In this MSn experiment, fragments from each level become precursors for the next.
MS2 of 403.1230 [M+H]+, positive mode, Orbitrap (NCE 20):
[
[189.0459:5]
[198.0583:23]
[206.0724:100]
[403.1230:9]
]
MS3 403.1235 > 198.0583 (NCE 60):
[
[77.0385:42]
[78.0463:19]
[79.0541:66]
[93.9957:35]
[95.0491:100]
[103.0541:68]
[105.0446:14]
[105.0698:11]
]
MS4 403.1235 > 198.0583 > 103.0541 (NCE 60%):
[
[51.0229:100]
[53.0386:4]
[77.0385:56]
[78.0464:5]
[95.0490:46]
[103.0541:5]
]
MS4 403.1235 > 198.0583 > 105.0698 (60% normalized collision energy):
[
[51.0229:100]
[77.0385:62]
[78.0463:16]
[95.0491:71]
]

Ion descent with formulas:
C19H20FN4O3S+ -(C10H8FN3O)-> C9H12NO2S+ -(CH5NO2S)-> C8H7+
C19H20FN4O3S+ -(C10H8FN3O)-> C9H12NO2S+ -(CH3NO2S)-> C8H9+
1. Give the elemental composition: C19H19FN4O3S
2. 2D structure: CNS(=O)(=O)c1cccc(C(C)NC(=O)c2cn[nH]c2-c2ccccc2F)c1
